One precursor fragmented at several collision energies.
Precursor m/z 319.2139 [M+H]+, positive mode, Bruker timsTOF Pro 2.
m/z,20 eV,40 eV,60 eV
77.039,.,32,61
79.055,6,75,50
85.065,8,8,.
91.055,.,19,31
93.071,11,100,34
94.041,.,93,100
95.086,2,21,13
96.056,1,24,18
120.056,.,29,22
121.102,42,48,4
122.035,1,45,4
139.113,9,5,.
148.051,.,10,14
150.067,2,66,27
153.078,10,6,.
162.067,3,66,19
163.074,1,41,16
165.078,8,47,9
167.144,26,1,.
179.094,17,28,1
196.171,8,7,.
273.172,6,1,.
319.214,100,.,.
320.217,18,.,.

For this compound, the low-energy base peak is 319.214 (C17H27N4O2+) and the high-energy base peak is 94.041 (C4H4N3+).
{"fragments": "179.094 C8H11N4O+, 167.144 C11H19O+, 165.078 C7H9N4O+, 163.074 C10H11O2+, 162.067 C8H8N3O+, 150.067 C7H8N3O+, 148.051 C7H6N3O+, 122.035 C5H4N3O+", "formula": "C17H26N4O2", "smiles": "CCOC1CC(N(C)C(=O)c2nccnc2N)C12CCCCC2"}
